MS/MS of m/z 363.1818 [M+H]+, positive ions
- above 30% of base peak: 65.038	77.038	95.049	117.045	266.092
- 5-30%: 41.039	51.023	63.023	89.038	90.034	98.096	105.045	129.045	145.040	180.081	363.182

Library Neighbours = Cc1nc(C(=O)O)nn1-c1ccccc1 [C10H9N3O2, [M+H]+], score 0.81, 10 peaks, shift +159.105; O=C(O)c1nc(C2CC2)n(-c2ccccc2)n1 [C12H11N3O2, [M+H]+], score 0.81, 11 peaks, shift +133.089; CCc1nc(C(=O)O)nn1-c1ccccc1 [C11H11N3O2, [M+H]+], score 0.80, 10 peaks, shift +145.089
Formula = C21H22N4O2
Smiles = CC1CN(C(=O)c2nc(-c3ccccc3)n(-c3ccccc3)n2)CC(C)O1
Instrument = Orbitrap ID-X, MSn scans merged into one pseudo-MS2
Collision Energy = NCE 20/40/45/60 merged
